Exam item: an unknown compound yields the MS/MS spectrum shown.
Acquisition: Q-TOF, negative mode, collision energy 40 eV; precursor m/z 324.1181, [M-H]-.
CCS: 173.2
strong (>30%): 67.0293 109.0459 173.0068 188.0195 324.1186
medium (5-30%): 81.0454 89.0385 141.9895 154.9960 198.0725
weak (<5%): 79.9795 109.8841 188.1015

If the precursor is [M-H]-, then M = 324.1181 + 1.0073 = 325.1254 Da.
A 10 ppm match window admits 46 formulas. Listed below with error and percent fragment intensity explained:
C18H19N3OS +1.5 ppm, 97%
C15H20FN3O2S -2.0 ppm, 99%
C8H20FN9S2 -4.1 ppm, 97%
C15H17F2N3O3 +4.9 ppm, 97%
Spectrum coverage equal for C15H20FN3O2S and C18H19N3OS. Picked C15H20FN3O2S, -2.0 ppm, RDBE 7.
With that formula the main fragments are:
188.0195 C7H7FNO2S-, loss of C8H12N2
109.0459 C7H6F-, loss of C8H13N3O2S
89.0385 C7H5-, loss of C8H14FN3O2S
81.0454 C4H5N2-, loss of C11H14FNO2S
67.0293 C3H3N2-, loss of C12H16FNO2S
Spectrum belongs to 3-fluoro-2-methyl-N-{[1-(2-methylpropyl)-1H-imidazol-2-yl]methyl}benzene-1-sulfonamide (C15H20FN3O2S); structure given as Cc1c(F)cccc1S(=O)(=O)NCc1nccn1CC(C)C.
